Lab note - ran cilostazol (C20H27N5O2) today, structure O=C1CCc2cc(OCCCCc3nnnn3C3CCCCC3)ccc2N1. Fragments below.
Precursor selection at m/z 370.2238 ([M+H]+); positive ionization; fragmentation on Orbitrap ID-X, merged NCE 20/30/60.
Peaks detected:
s [>30%] at m/z 125.082 [C5H9N4+] 288.145 [C14H18N5O2+].
m [5-30%] at m/z 55.018 [C3H3O+] 55.029 55.054 [C4H7+] 69.044 82.065 98.084 146.060 [C9H8NO+] 164.070 [C9H10NO2+] 174.091 [C11H12NO+] 176.071 [C10H10NO2+] 202.086 [C12H12NO2+] 218.117 [C13H16NO2+] 243.112 370.224 [C20H28N5O2+].
w [<5%] at m/z 80.049 [C5H6N+] 122.060 [C7H8NO+] 134.060 [C8H8NO+] 160.076 [C10H10NO+].
